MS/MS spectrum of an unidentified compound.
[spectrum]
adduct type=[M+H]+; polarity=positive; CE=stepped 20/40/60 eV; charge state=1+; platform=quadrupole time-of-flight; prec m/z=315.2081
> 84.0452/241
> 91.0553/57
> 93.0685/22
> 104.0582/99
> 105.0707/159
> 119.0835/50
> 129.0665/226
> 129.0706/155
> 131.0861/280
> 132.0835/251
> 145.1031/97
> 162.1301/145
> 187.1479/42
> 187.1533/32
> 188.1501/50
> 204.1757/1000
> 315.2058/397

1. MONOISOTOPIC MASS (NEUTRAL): 314.1994
2. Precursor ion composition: C19H27N2O2+
3. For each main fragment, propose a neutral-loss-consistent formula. 204.1757 C14H22N+; 131.0861 C10H11+; 129.0706 C10H9+; 129.0665 C5H9N2O2+; 84.0452 C4H6NO+
4. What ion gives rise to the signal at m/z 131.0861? C10H11+
5. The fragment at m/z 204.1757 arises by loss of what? C5H5NO2
6. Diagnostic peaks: 91.0553 = benzyl/tropylium
7. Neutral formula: C19H26N2O2
8. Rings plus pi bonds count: 8
9. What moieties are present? amide, lactam, benzene ring
10. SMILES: CC(C)Cc1ccc(C(NC(=O)C2CCC(=O)N2)C2CC2)cc1
